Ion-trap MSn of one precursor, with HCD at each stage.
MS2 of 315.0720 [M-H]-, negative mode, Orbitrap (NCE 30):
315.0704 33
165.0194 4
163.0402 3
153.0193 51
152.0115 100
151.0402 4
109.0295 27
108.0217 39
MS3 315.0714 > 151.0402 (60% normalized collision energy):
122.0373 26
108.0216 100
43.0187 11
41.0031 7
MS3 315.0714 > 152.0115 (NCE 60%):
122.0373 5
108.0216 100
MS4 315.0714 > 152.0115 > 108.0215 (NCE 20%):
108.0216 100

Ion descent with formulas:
C13H15O9- -(C5H8O6)-> C8H7O3-
C13H15O9- -(C6H11O5)-> C7H4O4- -(CO2)-> C6H4O2-
FORMULA: C13H16O9
CLASS: Organooxygen compounds / Carbohydrates and carbohydrate conjugates
SMILES: O=C(O)c1cc(OC2OC(CO)C(O)C(O)C2O)ccc1O
